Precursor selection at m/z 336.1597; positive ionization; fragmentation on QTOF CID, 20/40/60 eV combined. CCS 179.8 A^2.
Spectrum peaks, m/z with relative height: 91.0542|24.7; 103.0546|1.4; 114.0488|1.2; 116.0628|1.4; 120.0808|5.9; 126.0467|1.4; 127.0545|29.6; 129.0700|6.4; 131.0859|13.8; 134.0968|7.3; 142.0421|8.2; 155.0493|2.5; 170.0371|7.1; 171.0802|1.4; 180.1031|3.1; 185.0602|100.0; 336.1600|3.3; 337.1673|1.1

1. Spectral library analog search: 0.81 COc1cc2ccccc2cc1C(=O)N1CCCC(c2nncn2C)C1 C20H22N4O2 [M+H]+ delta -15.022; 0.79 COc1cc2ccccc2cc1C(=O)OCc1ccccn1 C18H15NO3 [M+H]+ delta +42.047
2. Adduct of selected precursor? [M+H]+
3. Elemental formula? C21H21NO3
4. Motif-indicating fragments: 91.0542 = benzyl/tropylium
5. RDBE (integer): 12
6. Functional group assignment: amide, alcohol, methoxy, benzene ring
7. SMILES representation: COc1cc2ccccc2cc1C(=O)N(CCO)Cc1ccccc1
